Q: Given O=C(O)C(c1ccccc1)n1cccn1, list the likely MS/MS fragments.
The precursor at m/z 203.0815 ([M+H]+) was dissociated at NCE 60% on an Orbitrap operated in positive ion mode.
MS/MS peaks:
>30%: 69.044; 79.054. 5-30%: 95.049; 107.049. <5%: 77.038; 105.044.
